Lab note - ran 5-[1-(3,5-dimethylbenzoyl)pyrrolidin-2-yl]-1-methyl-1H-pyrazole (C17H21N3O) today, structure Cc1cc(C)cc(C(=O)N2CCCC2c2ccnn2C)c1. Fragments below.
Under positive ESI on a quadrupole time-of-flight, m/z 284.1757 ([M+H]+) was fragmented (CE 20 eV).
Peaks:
strong (>30%): 133.0655 [C9H9O+] 284.1769 [C17H22N3O+]
medium (5-30%): 202.1234 [C13H16NO+]
weak (<5%): 135.0923 [C8H11N2+]
